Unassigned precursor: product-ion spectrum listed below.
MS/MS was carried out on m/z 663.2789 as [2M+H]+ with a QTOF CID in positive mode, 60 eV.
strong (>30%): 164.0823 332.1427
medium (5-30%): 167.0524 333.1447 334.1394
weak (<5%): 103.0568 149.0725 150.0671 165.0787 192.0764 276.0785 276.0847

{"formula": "C17H21N3O2S", "smiles": "C(C)(C)(C)c1ccc(C(=O)N2CCc3nn(C)c(=O)cc3C2)s1"}
